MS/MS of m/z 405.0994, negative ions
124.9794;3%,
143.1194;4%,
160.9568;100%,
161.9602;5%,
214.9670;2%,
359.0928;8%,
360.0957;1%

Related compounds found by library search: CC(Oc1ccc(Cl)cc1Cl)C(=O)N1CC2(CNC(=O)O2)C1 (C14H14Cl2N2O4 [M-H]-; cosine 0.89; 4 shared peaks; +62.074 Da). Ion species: [M+HCOO]-. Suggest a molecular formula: C16H22Cl2N2O3. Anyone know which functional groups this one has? amide, benzene ring, aryl chloride. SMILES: CC(Oc1ccc(Cl)cc1Cl)C(=O)N(C)CC(=O)NC(C)(C)C. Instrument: Bruker timsTOF Pro 2. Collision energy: 20/40/60 eV combined. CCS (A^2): 194.3.
